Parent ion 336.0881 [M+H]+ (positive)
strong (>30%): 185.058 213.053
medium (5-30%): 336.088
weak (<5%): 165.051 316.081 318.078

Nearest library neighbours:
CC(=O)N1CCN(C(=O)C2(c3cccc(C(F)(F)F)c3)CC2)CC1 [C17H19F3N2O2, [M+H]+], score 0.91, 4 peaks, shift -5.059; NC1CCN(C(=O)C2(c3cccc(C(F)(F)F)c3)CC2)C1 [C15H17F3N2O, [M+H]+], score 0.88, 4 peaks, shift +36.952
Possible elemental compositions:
C14H16F3NO3S (+1.6 ppm), C12H16ClF2N5S (+7.5 ppm), C14H22ClNO2S2 (+8.3 ppm); 84 CHNOPSFCl formulas within 10 ppm
Formula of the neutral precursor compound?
C14H16F3NO3S
Determine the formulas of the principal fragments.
213.053 C11H8F3O+, 185.058 C10H8F3+
Annotated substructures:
amide, sulfone, benzene ring, trifluoromethyl
SMILES:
CS(=O)(=O)CCNC(=O)C1(c2cccc(C(F)(F)F)c2)CC1
Which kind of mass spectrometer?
Bruker timsTOF Pro 2
CE:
20 eV
Collision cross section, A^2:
170.6
